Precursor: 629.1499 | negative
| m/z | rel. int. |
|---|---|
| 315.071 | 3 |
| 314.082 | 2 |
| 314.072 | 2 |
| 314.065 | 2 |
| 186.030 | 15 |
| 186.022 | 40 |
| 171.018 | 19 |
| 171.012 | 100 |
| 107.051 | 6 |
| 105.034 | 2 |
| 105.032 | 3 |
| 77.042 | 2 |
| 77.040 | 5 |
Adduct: [2M-H]-
Top-ranked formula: C13H17NO6S
Precursor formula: C26H33N2O12S2-
Peak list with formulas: 186.022 C7H8NO3S-, 171.012 C7H7O3S-, 107.051 C7H7O-, 77.040 C6H5-
Which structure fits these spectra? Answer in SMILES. COc1ccccc1S(=O)(=O)NC1(C(=O)O)CCOCC1
Which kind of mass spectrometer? Bruker timsTOF Pro 2
CE: 60 eV
Collision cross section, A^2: 230.0
